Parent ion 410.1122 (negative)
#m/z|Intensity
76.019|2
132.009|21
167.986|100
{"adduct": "[M+HCOO]-", "formula": "C17H20ClN3O4", "precursor_ion": "C18H21ClN3O6-", "fragments": "167.986 C7H3ClNO2-, 132.009 C7H2NO2-", "smiles": "CN(C(=O)CCn1c(=O)oc2cc(Cl)ccc21)C1(C(N)=O)CCCC1", "instrument": "Bruker timsTOF Pro 2", "collision_energy": "60 eV", "ccs": "194.6"}
